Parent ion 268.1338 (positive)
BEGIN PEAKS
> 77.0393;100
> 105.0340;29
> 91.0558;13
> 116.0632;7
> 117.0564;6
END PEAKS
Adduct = [M+H-2H2O]+
Formula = C17H21NO4
Fragments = 117.0564 C8H7N+, 105.0340 C7H5O+, 91.0558 C7H7+, 77.0393 C6H5+
Rdbe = 8
Smiles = CCOC1CC2CCC(C1)N2C(=O)c1ccc(C(=O)O)cc1
Name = 4-{3-ethoxy-8-azabicyclo[3.2.1]octane-8-carbonyl}benzoic acid
Instrument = Bruker timsTOF Pro 2
Collision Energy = 60 eV
Ccs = 163.5
